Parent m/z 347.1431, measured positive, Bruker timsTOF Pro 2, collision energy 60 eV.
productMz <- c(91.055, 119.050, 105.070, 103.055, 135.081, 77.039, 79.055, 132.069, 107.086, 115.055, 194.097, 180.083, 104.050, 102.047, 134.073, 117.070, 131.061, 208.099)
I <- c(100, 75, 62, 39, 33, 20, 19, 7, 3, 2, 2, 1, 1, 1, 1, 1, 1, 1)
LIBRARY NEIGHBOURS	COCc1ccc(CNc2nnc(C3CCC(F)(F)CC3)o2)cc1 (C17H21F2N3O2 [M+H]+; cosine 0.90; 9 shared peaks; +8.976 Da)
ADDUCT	[M+H]+
CANDIDATE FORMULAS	C18H22N2O3S (+2.1 ppm), C15H20F6O2 (-2.7 ppm), C11H25ClFN4O3P (+6.2 ppm), C14H18N8OS (+9.8 ppm); 79 CHNOPSFCl formulas within 10 ppm
FORMULA	C18H22N2O3S
FRAGMENTS	119.050 C8H7O+, 105.070 C8H9+, 91.055 C7H7+
SMILES	COCc1ccc(CNc2cccc(N3CCCS3(=O)=O)c2)cc1
NAME	2-[3-({[4-(methoxymethyl)phenyl]methyl}amino)phenyl]-1lambda6,2-thiazolidine-1,1-dione
